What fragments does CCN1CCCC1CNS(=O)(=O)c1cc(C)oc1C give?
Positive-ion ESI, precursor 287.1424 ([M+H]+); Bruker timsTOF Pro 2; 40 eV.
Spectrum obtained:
112.1127; 100
84.0810; 61
98.0966; 26
110.0969; 5
111.0446; 5
82.0655; 4
159.0120; 3
Collision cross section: 163.7
